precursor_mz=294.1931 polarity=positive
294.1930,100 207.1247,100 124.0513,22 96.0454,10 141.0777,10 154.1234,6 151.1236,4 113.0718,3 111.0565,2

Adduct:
[M+H]+
Molecular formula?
C14H23N5O2
Translate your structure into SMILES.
Cc1c(C(=O)NC2CCCC2N2CCC(O)C2)nnn1C
Instrument:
Bruker timsTOF Pro 2
Which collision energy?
20/40/60 eV combined
CCS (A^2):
171.3
